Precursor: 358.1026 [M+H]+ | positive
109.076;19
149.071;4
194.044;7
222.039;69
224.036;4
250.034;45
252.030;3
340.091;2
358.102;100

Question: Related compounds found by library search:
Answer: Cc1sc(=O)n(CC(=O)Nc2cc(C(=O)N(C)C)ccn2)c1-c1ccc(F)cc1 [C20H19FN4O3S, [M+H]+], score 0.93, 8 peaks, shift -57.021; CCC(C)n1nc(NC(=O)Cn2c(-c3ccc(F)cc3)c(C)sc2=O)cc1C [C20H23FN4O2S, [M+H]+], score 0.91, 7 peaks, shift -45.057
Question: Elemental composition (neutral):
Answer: C18H16FN3O2S
Question: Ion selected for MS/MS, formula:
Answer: C18H17FN3O2S+
Question: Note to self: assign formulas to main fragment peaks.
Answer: 250.034 C12H9FNO2S+; 222.039 C11H9FNOS+; 194.044 C10H9FNS+; 149.071 C8H9N2O+; 109.076 C6H9N2+
Question: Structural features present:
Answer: amide, benzene ring, pyridine, thiazole, aryl fluoride
Question: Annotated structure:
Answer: Cc1cccnc1NC(=O)Cn1c(-c2ccc(F)cc2)c(C)sc1=O
Question: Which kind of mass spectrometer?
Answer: Bruker timsTOF Pro 2
Question: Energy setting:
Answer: 20 eV
Question: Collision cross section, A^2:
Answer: 182.2
